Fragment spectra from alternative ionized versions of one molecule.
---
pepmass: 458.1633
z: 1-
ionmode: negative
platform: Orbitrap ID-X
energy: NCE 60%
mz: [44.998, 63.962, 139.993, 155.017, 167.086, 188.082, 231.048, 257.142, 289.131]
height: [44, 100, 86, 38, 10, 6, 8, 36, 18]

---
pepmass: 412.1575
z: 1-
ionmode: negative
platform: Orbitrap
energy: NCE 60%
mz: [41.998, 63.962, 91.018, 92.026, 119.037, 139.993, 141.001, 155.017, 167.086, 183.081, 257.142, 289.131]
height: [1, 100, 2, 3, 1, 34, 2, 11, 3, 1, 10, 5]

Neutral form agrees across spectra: 413.1651 from 458.1633 as [M+HCOO]-; 413.1648 from 412.1575 as [M-H]-.
1. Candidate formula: C23H27NO4S
2. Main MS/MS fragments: from the [M+HCOO]- precursor, 231.048 C13H11O2S-, 155.017 C7H7O2S-, 139.993 C6H4O2S-, 63.962 O2S-
3. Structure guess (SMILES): CC1(CNC(=O)c2cccc(S(=O)(=O)Cc3ccccc3)c2)CCOC1C1CC1
